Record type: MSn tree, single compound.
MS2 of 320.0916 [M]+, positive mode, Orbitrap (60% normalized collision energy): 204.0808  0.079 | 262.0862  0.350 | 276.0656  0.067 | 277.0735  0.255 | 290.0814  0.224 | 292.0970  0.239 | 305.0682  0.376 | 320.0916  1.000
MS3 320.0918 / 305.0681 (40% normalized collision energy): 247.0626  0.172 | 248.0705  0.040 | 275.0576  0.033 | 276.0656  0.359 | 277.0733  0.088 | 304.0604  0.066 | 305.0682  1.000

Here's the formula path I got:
C19H14NO4+, minus CH3 gives C18H11NO4+
{"formula": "C19H14NO4+", "class": "Protoberberine alkaloids and derivatives", "name": "Pseudocoptisine", "smiles": "c1c2c(cc3c1OCO3)-c1cc3cc4c(cc3c[n+]1CC2)OCO4", "reported_from": "Thalictrum przewalskii"}
